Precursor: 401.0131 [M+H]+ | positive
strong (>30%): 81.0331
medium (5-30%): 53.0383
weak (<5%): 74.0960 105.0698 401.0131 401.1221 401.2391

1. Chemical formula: C18H13BrN2O4
2. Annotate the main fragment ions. 81.0331 C5H5O+; 53.0383 C4H5+
3. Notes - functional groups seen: benzene ring, furan, pyrimidine, aryl bromide
4. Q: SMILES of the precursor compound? CCc1nc2oc3ccc(Br)cc3c(=O)c2c(=O)n1Cc1ccco1
5. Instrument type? Orbitrap ID-X
6. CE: stepped or merged NCE 15/20/60
